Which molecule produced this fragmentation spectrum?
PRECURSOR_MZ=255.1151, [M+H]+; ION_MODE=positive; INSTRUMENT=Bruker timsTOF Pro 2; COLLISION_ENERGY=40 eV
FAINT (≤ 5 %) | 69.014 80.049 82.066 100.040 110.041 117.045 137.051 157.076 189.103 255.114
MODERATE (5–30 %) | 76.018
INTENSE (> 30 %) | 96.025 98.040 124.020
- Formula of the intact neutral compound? C12H15FN2O3
- Translate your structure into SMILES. COC1CC(CO)N(C(=O)c2ccncc2F)C1
